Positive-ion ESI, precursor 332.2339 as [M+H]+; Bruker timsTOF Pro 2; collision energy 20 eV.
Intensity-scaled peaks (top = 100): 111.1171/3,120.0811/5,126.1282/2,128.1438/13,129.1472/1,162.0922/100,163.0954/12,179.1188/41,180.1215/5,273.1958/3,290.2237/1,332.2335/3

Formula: C19H29N3O2. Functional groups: amide, urea, benzene ring. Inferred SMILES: c1ccc(CNC(=O)NCC2CCC(C)CC2)cc1CNC(C)=O. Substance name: N-({3-[({[(4-methylcyclohexyl)methyl]carbamoyl}amino)methyl]phenyl}methyl)acetamide.
